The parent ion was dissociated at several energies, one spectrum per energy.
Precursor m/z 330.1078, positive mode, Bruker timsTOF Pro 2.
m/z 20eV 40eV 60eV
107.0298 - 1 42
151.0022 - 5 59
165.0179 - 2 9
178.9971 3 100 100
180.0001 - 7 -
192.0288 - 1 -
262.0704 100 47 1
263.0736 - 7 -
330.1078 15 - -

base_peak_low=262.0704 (C14H13FNOS+); base_peak_high=178.9971 (C9H4FOS+)
Question: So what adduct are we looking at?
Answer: [M+H]+
Question: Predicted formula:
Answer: C17H16FN3OS
Question: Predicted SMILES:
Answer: C1CC(Cn2cccn2)N(C(=O)c2cc3cc(F)ccc3s2)C1
